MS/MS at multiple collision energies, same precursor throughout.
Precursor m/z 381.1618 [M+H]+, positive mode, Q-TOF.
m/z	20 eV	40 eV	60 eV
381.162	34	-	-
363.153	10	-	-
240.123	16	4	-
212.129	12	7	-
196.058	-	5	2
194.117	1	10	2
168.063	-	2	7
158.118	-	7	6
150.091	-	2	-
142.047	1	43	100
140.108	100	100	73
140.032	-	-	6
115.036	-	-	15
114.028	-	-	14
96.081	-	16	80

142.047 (C7H6F2N+) becomes the base peak at high energy, while 140.108 (C8H14NO+) holds that role at low energy.
formula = C19H22F2N2O4
smiles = O=C(O)CCC1CCCN(C(=O)C2CC(=O)N(c3cc(F)cc(F)c3)C2)C1
